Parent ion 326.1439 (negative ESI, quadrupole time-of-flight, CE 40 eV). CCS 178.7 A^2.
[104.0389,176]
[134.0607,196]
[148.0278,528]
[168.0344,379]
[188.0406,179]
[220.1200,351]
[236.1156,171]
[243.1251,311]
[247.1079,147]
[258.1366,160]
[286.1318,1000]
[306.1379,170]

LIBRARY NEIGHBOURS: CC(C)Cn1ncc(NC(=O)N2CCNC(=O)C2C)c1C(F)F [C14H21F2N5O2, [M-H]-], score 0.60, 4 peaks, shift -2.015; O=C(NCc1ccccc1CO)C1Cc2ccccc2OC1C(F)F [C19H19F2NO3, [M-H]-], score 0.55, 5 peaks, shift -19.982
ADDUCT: [M-H]-
NEUTRAL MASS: 327.1507
CANDIDATE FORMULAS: C14H19F2N5O2 (+1.5 ppm), C11H20F3N5O3 (-2.0 ppm), C12H24F2N3O3P (-3.5 ppm), C17H26FNS2 (+6.4 ppm), C20H17N5 (+8.5 ppm); 35 CHNOPSFCl formulas within 10 ppm
FORMULA: C14H19F2N5O2
FRAGMENTS: 306.1379 C14H17FN5O2-, 286.1318 C14H16N5O2-, 236.1156 C10H14N5O2-, 220.1200 C10H14N5O-, 134.0607 C8H8NO-
SMILES: Cn1ccc(N2CCCC(NC(=O)NC3CC(F)(F)C3)C2=O)n1
NAME: 3-(3,3-difluorocyclobutyl)-1-[1-(1-methyl-1H-pyrazol-3-yl)-2-oxopiperidin-3-yl]urea
